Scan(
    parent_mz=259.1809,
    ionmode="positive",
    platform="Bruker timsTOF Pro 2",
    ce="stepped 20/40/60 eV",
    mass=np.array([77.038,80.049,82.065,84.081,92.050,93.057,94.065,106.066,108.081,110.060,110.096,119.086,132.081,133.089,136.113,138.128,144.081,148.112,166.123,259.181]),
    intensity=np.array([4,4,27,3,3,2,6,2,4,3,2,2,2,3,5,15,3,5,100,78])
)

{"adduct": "[M+H]+", "formula": "C16H22N2O", "name": "1-(2-methylprop-2-en-1-yl)-N-phenylpiperidine-4-carboxamide", "smiles": "C1CC(C(=O)Nc2ccccc2)CCN1CC(=C)C"}
